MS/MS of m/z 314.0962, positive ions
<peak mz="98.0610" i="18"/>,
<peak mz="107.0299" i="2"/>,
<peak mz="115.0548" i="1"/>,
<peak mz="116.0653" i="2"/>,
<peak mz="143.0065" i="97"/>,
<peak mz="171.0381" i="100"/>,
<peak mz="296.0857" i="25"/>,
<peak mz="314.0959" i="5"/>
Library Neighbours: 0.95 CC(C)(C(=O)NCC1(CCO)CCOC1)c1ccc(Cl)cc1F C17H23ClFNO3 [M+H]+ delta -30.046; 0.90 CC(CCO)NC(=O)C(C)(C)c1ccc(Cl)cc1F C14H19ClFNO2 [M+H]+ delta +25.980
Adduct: [M+H]+
Formula: C15H17ClFNO3
Fragments: 296.0857 C15H16ClFNO2+, 171.0381 C9H9ClF+, 98.0610 C5H8NO+
Groups: carboxylic acid, amide, benzene ring, aryl fluoride, aryl chloride
Smiles: CC(C)(C(=O)NC1CC(C(=O)O)C1)c1ccc(Cl)cc1F
Name: (1s,3s)-3-[2-(4-chloro-2-fluorophenyl)-2-methylpropanamido]cyclobutane-1-carboxylic acid
Instrument: Bruker timsTOF Pro 2
Collision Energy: stepped 20/40/60 eV
Ccs: 168.4
